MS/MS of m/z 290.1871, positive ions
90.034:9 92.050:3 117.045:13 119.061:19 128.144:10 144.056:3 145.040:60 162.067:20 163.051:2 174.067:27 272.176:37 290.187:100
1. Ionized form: [M+H]+
2. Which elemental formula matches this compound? C16H23N3O2
3. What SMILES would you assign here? CCC(CC)(CCO)CNC(=O)c1nc2ccccc2[nH]1
4. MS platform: Bruker timsTOF Pro 2
5. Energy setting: 20/40/60 eV combined
6. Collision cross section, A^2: 170.5
